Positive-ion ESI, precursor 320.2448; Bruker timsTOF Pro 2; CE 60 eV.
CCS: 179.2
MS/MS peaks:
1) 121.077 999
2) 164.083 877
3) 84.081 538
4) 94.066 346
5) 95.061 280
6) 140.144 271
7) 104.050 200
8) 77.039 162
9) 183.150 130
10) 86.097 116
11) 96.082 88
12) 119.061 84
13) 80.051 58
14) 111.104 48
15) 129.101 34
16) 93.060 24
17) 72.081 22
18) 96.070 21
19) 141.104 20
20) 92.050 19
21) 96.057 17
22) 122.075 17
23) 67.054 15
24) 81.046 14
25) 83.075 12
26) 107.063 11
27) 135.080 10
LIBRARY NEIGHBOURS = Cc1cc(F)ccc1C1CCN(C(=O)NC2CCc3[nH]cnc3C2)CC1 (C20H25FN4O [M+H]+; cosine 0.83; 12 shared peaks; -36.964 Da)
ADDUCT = [M+H]+
CANDIDATE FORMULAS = C17H29N5O (+1.0 ppm), C16H33NO5 (+5.2 ppm), C14H33N5OS (-9.6 ppm); 8 CHNOPSFCl formulas within 10 ppm
FORMULA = C17H29N5O
SMILES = CC(C)(CNC(=O)NC1CCc2[nH]cnc2C1)CN1CCCC1
